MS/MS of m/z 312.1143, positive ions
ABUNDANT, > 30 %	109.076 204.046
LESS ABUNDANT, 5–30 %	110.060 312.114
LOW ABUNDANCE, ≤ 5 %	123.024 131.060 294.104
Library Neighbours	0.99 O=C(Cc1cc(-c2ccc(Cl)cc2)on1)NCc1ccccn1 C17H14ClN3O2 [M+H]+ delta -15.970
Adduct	[M+H]+
Neutral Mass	311.1070
Formula	C17H14FN3O2
Fragments	294.104 C17H13FN3O+; 204.046 C11H7FNO2+; 109.076 C6H9N2+
Neutral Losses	H2O (water) to 294.104
Smiles	O=C(Cc1cc(-c2ccccc2F)on1)NCc1ccccn1
Instrument	Orbitrap ID-X
Collision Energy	NCE 30%
